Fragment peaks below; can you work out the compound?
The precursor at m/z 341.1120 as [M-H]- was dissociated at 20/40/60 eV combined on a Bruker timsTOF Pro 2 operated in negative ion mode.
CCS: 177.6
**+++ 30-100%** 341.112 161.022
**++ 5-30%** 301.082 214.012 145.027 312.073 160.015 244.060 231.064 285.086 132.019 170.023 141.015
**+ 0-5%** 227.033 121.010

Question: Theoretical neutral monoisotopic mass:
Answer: 342.1191
Question: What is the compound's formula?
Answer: C16H17F3N2O3
Question: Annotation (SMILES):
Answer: C=CCOc1ccc(C(F)(F)F)cc1C(=O)NC1CCC(=O)NC1
